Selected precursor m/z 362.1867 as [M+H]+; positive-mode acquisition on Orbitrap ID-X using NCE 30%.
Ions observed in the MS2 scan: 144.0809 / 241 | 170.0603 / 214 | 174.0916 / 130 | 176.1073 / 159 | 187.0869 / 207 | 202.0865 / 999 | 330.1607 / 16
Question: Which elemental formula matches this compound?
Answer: C22H23N3O2
Question: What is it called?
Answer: N-[2-(1H-indol-3-yl)ethyl]-1-(2-methoxyethyl)-1H-indole-2-carboxamide
Question: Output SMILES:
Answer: c1[nH]c2ccccc2c1CCNC(=O)c1cc2ccccc2n1CCOC
